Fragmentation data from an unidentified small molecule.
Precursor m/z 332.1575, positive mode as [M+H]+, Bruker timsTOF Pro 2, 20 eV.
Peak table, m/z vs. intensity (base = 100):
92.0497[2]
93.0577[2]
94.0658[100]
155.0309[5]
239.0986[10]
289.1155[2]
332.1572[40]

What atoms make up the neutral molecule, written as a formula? C18H19F2N3O
Deduced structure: c1(C)cc(F)c(C(=O)N2CCN(Cc3cccnc3)CC2)cc1F
Known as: 1-(2,5-difluoro-4-methylbenzoyl)-4-[(pyridin-3-yl)methyl]piperazine
